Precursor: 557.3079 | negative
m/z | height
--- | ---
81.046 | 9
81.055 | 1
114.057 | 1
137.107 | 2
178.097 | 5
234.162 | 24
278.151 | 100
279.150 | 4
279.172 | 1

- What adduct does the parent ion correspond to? [2M-H]-
- Suggest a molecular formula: C14H21N3O3
- Major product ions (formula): 278.151 C14H20N3O3-, 234.162 C13H20N3O-, 81.046 C4H5N2-
- Suggested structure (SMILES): Cc1c(C(=O)N2CCC(C(=O)O)C2)cnn1C(C)(C)C
- Which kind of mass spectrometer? Bruker timsTOF Pro 2
- Energy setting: 20/40/60 eV combined
- CCS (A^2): 234.8
